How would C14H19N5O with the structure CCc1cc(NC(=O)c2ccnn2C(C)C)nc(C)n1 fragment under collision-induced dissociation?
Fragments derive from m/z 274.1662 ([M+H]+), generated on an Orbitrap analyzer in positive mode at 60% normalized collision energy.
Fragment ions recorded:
95.024 999 C4H3N2O+
113.034 502
98.060 197
138.103 155 C7H12N3+
139.087 124 C7H11N2O+
164.082 52 C8H10N3O+
56.049 40
42.034 26
67.018 24
137.071 22 C7H9N2O+
